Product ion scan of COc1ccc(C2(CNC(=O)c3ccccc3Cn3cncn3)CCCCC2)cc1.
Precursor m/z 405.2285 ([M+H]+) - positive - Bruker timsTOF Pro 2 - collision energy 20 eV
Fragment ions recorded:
{121.0652, 2} <C8H9O+>,{134.0607, 19} <C8H8NO+>,{186.0668, 6} <C10H8N3O+>,{336.1965, 100} <C22H26NO2+>,{405.2289, 63} <C24H29N4O2+>
CCS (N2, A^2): 192.7
